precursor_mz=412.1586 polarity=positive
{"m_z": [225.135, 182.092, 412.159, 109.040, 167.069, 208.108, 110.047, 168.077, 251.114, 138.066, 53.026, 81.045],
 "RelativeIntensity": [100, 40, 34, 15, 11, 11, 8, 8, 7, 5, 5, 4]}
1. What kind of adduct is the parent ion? [M+H]+
2. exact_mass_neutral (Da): 411.1518
3. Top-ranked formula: C18H20F3N5O3
4. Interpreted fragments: 225.135 C10H17N4O2+, 208.108 C10H14N3O2+, 182.092 C8H12N3O2+, 168.077 C7H10N3O2+, 109.040 C5H5N2O+
5. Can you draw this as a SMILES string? COc1cc(N2CCN(C(=O)Nc3cccc(C(F)(F)F)c3)CC2)nc(OC)n1
6. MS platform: Orbitrap ID-X, MSn scans merged into one pseudo-MS2
7. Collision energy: merged NCE 20/40/45/60
